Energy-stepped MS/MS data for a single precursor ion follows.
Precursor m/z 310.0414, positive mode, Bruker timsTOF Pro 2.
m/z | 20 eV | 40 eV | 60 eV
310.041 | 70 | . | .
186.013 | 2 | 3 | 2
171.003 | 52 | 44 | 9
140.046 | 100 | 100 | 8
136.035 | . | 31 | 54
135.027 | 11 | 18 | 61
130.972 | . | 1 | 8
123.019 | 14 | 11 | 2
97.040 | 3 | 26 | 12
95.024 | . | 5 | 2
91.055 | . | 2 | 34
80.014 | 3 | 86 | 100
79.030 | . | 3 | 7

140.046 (C5H6N3O2+) is most intense at low collision energy but is overtaken by 80.014 (C4H2NO+) at high collision energy.
{"adduct": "[M+H]+", "fragments": "171.003 C8H8ClS+, 140.046 C5H6N3O2+, 136.035 C8H8S+, 135.027 C8H7S+, 123.019 C5H3N2O2+, 97.040 C4H5N2O+, 80.014 C4H2NO+", "formula": "C13H12ClN3O2S", "smiles": "O=C(NC1CCCc2sc(Cl)cc21)c1ccc(=O)[nH]n1"}
